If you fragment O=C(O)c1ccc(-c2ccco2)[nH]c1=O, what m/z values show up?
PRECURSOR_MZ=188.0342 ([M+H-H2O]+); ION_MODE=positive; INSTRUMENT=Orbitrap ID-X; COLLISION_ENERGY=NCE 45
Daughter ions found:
105.0331   100 | 104.0491   69 | 132.0441   35 | 77.0382   24 | 89.0382   19 | 53.0020   9 | 117.0331   9 | 96.0441   8 | 120.0078   7 | 188.0343   7 | 95.0123   6 | 94.0281   6
